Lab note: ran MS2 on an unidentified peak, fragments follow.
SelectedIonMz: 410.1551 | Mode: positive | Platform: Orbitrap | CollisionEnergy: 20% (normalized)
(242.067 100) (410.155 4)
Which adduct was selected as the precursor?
[M+H]+
Formula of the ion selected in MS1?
C17H19F3N7O2+
The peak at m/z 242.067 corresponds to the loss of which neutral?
C6H11F3N2
Assigned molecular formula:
C17H18F3N7O2
Unsaturation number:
11
Annotated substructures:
amide, tertiary amine, piperazine, pyrazole, trifluoromethyl
Propose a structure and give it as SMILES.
Cc1c(C(=O)N2CCN(CC(F)(F)F)CC2)cnn1-c1nn2cccc2c(=O)[nH]1
